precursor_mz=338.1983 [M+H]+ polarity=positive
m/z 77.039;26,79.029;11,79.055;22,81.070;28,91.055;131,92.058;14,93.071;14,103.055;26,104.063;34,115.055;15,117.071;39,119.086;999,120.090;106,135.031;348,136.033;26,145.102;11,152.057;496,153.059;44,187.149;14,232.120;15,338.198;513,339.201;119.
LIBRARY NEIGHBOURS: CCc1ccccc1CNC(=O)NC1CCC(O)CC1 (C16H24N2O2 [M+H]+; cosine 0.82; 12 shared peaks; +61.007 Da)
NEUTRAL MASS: 337.1903
FORMULA: C19H23N5O
FRAGMENTS: 152.057 C5H6N5O+; 135.031 C5H3N4O+; 119.086 C9H11+; 117.071 C9H9+; 104.063 C8H8+; 91.055 C7H7+
DIAGNOSTIC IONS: 77.039 = phenyl
GROUPS: benzene ring, pyrazole, pyrimidine
SMILES: Cc1ccc(C2(CNc3nc4[nH]ncc4c(=O)[nH]3)CCCC2)c(C)c1
NAME: 6-({[1-(2,4-dimethylphenyl)cyclopentyl]methyl}amino)-1H,4H,7H-pyrazolo[3,4-d]pyrimidin-4-one
INSTRUMENT: Bruker timsTOF Pro 2
COLLISION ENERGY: 20/40/60 eV combined
CCS: 180.1
